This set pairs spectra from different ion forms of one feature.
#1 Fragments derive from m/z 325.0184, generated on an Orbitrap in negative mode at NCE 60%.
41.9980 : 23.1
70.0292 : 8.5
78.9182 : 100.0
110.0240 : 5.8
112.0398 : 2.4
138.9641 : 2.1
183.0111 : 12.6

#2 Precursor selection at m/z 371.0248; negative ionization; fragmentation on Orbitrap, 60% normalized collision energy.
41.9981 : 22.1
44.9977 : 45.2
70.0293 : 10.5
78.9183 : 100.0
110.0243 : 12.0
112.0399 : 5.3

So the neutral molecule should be 326.0257 from 325.0184 as [M-H]-, 326.0266 from 371.0248 as [M+HCOO]-.
- Write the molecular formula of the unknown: C13H15BrN2O3
- Annotate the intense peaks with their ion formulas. from the [M+HCOO]- precursor, 112.0399 C5H6NO2-, 110.0243 C5H4NO2-, 78.9183 Br-, 70.0293 C3H4NO-, 41.9981 CNO-
- SMILES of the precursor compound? COc1cc(Br)cc(CNC(=O)C2CC2C(N)=O)c1
